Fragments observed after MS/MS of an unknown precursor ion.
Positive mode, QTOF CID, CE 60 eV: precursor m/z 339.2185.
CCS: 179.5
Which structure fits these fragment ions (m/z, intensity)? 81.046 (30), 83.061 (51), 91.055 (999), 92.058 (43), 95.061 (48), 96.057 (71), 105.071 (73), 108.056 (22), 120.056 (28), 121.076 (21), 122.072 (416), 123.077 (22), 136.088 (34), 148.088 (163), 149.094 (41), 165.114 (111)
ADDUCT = [M+H]+
FRAGMENTS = 165.114 C8H13N4+, 148.088 C8H10N3+, 122.072 C6H8N3+, 105.071 C8H9+, 91.055 C7H7+
DIAGNOSTIC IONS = 91.055 = benzyl/tropylium
FORMULA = C20H26N4O
SMILES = CC(C)C(CC(=O)N1CCN(c2cccnn2)CC1)c1ccccc1
